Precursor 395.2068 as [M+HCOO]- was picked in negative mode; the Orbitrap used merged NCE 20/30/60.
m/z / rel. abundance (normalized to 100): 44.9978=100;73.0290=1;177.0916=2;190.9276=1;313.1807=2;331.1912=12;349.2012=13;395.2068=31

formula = C20H30O5
groups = ketone, alcohol
smiles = C=C1C(=O)C23C(O)CC4C(C)(C)CCC(O)C4(CO)C2CCC1C3O
name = kamebakaurin
reported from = Isodon umbrosus, Isodon excisus, Isodon rubescens, Isodon henryi, among others
